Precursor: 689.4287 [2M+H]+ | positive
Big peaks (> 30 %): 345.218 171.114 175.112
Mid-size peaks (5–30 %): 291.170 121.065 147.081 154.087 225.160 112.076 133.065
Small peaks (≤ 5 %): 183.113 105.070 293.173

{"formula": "C20H28N2O3", "fragments": "345.218 C20H29N2O3+; 291.170 C16H23N2O3+; 175.112 C12H15O+; 171.114 C8H15N2O2+; 121.065 C8H9O+", "smiles": "CC(=O)N1CCC(C(=O)NCc2ccc(C)cc2OCC2CC2)CC1", "instrument": "Bruker timsTOF Pro 2", "collision_energy": "stepped 20/40/60 eV", "ccs": "275.2"}
